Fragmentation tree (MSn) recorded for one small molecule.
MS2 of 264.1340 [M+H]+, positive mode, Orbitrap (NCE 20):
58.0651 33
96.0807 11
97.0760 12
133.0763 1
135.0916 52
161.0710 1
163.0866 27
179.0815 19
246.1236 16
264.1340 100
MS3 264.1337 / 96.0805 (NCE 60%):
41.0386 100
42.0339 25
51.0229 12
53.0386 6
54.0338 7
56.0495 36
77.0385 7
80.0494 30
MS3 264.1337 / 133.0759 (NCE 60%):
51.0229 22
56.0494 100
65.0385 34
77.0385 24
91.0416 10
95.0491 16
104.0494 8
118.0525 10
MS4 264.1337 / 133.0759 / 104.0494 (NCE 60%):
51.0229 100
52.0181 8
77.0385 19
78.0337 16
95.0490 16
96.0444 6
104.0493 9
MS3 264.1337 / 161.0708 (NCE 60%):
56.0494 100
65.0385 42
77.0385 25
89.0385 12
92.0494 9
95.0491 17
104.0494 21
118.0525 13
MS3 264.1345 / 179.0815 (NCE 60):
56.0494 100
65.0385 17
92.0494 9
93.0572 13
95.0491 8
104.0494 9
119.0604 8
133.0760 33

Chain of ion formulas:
C13H18N3O3+, minus C7H8N2O3 gives C6H10N+
C13H18N3O3+, minus C5H9NO3 gives C8H9N2+, minus CH3N gives C7H6N+
C13H18N3O3+, minus C4H9NO2 gives C9H9N2O+
C13H18N3O3+, minus C4H7NO gives C9H11N2O2+
- What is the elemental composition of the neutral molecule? C13H17N3O3
- Structural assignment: n1(C)ncc(C2C(C(=O)O)CC(=O)N2C2CC2)c1C
